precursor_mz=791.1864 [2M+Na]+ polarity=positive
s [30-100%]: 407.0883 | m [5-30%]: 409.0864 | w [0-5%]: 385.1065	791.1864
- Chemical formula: C19H17ClN4O3
- Which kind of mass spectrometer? Bruker timsTOF Pro 2
- CE: 20 eV
- CCS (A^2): 269.4
